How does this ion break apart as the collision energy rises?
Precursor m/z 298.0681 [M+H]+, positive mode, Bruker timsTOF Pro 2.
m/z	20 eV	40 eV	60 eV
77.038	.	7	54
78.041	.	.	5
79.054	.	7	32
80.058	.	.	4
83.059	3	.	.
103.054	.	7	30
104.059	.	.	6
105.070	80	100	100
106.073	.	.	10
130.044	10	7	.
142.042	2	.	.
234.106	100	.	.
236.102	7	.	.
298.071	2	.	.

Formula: C12H15N3O2S2
Tentative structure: O=S(=O)(Cc1ccccc1C)Nc1nnc(CC)s1
